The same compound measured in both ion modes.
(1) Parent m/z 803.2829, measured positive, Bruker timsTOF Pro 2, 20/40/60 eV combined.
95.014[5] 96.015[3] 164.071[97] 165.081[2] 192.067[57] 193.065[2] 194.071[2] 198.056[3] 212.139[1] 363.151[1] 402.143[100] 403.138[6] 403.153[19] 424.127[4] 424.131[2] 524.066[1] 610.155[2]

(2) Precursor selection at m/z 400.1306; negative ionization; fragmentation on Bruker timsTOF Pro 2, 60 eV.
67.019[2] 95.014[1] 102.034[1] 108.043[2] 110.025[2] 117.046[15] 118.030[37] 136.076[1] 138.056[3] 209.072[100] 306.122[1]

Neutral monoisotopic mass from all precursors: 401.1378 from 803.2829 as [2M+H]+, 401.1379 from 400.1306 as [M-H]-.
- Determine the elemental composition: C23H19N3O4
- Peak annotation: from the [M-H]- precursor, 209.072 C13H9N2O-; 118.030 C7H4NO-
- Annotation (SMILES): O=C(Nc1ccc(-c2nc3ccccc3o2)cc1)C1CCCN1C(=O)c1ccco1
